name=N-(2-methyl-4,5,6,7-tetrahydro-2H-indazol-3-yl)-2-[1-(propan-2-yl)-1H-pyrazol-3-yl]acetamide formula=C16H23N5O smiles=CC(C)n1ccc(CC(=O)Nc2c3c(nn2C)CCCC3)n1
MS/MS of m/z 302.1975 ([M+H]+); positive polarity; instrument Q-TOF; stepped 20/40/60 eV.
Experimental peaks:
(152.119 1.00) [C8H14N3+]  (302.198 1.00) [C16H24N5O+]  (178.098 0.22) [C9H12N3O+]  (81.045 0.21) [C4H5N2+]  (110.072 0.14) [C5H8N3+]
(123.092 0.14) [C7H11N2+]  (136.051 0.13) [C6H6N3O+]  (135.092 0.05) [C8H11N2+]  (83.061 0.03) [C4H7N2+]  (137.095 0.03)
(124.091 0.02)  (108.081 0.02) [C7H10N+]
